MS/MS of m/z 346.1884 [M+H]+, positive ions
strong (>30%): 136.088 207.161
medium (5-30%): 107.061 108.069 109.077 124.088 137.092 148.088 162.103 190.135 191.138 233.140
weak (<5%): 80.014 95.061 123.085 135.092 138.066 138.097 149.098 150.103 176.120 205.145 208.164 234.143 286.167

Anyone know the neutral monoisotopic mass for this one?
345.1801
Best-fit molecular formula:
C17H23N5O3
Fragment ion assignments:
233.140 C12H17N4O+, 207.161 C11H19N4+, 190.135 C11H16N3+, 136.088 C7H10N3+, 109.077 C6H9N2+
Structure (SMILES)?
COCc1nocc1C(=O)NC1CCN(c2cc(C)nc(C)n2)CC1
Instrument:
Bruker timsTOF Pro 2
Collision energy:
60 eV
CCS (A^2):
190.4
